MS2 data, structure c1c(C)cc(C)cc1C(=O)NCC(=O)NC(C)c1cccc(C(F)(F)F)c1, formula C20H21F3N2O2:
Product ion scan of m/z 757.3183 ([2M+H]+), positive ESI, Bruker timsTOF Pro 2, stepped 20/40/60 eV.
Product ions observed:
105.0700 (27, C8H9+), 133.0654 (773), 162.0915 (134, C10H12NO+), 173.0576 (87, C9H8F3+), 190.0863 (999, C11H12NO2+), 194.0976 (50, C11H13FNO+), 222.0930 (32)
